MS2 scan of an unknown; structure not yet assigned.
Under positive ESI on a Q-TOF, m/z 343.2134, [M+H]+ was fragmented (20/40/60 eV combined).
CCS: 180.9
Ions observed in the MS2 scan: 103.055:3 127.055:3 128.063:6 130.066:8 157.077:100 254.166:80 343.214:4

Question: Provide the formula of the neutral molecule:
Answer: C19H26N4O2
Question: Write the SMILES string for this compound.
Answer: CN(CC(=O)O)C1CCCN(Cc2ccc(-n3cccn3)cc2)CC1
